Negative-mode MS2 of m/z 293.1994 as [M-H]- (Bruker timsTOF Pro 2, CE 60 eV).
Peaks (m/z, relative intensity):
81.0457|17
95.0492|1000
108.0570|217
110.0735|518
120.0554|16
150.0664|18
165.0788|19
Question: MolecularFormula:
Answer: C15H26N4O2
Question: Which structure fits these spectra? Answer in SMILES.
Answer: Cc1cc(NC(=O)CNC2CC(C)(C)OC2(C)C)n(C)n1
